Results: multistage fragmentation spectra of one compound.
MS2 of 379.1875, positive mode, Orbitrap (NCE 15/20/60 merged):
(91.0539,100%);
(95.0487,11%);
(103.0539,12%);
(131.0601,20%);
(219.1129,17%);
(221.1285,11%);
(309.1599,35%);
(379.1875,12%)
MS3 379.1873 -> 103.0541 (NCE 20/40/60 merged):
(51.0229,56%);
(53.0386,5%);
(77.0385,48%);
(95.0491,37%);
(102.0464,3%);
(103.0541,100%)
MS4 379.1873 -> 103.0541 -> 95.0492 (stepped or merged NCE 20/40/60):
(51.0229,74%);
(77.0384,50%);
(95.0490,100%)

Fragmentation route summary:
C20H23N6O2+ -(C12H16N6O2)-> C8H7+
Adduct	[M+H]+
Formula	C20H22N6O2
Smiles	O=C(OCc1ccccc1)N1CCN(C(c2ccccc2)c2nn[nH]n2)CC1
